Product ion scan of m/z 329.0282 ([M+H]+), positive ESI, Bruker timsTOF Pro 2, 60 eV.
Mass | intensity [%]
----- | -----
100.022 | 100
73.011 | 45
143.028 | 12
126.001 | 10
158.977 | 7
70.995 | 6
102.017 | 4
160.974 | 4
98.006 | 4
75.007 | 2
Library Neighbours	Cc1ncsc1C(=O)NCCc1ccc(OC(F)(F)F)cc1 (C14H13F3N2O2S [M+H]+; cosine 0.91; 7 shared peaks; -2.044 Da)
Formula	C14H14Cl2N2OS
Fragments	143.028 C5H7N2OS+; 126.001 C5H4NOS+; 100.022 C4H6NS+; 98.006 C4H4NS+
Smiles	c1(Cl)ccc(C(C)(C)NC(=O)c2scnc2C)cc1Cl
